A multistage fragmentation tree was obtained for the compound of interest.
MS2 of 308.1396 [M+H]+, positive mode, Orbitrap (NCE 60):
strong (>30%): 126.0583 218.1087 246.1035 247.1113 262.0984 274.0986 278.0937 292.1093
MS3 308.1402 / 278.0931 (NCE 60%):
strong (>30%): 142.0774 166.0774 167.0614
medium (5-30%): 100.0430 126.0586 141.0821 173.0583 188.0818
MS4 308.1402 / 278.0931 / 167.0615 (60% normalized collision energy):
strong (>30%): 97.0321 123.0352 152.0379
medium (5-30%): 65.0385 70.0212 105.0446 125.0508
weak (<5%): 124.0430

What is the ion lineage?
C15H19FN3O3+, minus C2H6 gives C13H13FN3O3+
FORMULA	C15H18FN3O3
SMILES	c1c(Nc2ncnc(CC)c2F)cc(OC)c(OC)c1OC
